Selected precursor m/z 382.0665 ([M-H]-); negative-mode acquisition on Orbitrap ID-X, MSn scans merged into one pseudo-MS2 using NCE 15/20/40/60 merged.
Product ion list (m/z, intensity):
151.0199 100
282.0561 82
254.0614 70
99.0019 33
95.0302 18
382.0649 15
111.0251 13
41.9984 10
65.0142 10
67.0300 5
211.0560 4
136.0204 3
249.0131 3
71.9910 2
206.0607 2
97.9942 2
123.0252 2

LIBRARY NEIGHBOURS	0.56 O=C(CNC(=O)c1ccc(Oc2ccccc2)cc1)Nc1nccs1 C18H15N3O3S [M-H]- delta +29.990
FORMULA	C19H14FN3O3S
FRAGMENTS	151.0199 C8H4FO2-; 111.0251 C6H4FO-; 99.0019 C3H3N2S-; 95.0302 C6H4F-; 41.9984 CNO-
DIAGNOSTIC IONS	41.9984 = cyanate
CLASS	Isoindoles and derivatives / Isoindolines
GROUPS	amide; lactam; phenol; benzene ring; thiazole; aryl fluoride
SMILES	C(C(=O)Nc1nccs1)(c1cc(F)ccc1O)N1Cc2ccccc2C1=O
